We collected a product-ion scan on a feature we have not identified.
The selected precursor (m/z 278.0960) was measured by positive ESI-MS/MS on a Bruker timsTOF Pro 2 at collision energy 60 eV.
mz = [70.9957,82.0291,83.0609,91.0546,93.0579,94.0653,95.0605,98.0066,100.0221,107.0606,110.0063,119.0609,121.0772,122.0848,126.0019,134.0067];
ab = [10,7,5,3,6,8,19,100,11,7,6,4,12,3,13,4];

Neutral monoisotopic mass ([M+H]+): 278.0960 - 1.0073 = 277.0887 Da
Only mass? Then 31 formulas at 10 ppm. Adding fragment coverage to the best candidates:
C13H15N3O2S +0.8 ppm, 100%
C10H16FN3O3S -3.3 ppm, 98%
C8H16ClN7S +3.9 ppm, 95%
C11H20NO3PS -5.2 ppm, 76%
C11H14F3N3S +9.6 ppm, 91%
Highest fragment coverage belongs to C13H15N3O2S, which deviates by +0.8 ppm and has RDBE 8.
Candidate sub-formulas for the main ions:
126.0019 C5H4NOS+, loss of C8H12N2O
121.0772 C7H9N2+, loss of C6H7NO2S
107.0606 C6H7N2+, loss of C7H9NO2S
100.0221 C4H6NS+, loss of C9H10N2O2
98.0066 C4H4NS+, loss of C9H12N2O2
95.0605 C5H7N2+, loss of C8H9NO2S
82.0291 C4H4NO+, loss of C9H12N2OS
Output: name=(2S,3S)-2-(1-methyl-1H-pyrazol-4-yl)-N-(thiophen-3-yl)oxolane-3-carboxamide; formula=C13H15N3O2S; smiles=Cn1cc(C2OCCC2C(=O)Nc2ccsc2)cn1
